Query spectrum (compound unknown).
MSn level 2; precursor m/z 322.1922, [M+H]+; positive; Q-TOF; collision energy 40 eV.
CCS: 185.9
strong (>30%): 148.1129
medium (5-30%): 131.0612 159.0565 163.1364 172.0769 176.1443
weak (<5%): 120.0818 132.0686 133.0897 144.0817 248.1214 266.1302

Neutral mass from [M+H]+: 322.1922 - 1.0073 = 321.1849 Da.
Of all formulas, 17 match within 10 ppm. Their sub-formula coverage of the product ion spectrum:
C17H24FN3O2 -1.0 ppm, 99%
C20H23N3O +2.5 ppm, 100%
C17H27N3OS -8.0 ppm, 97%
Coverage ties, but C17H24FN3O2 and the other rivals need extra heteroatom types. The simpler C20H23N3O is right (+2.5 ppm; RDBE 11).
Annotated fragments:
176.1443 C12H18N+, loss of C8H6N2O
163.1364 C11H17N+, loss of C9H7N2O
159.0565 C9H7N2O+, loss of C11H17N
148.1129 C10H14N+, loss of C10H10N2O
131.0612 C8H7N2+, loss of C12H17NO
Each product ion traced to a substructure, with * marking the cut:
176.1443 *CN(C)c1ccc(C(C)(C)C)cc1
163.1364 *N(C)c1ccc(C(C)(C)C)cc1
159.0565 *Cc1cc(=O)n2ccccc2n1
Compound: CN(Cc1cc(=O)n2ccccc2n1)c1ccc(C(C)(C)C)cc1; Formula: C20H23N3O
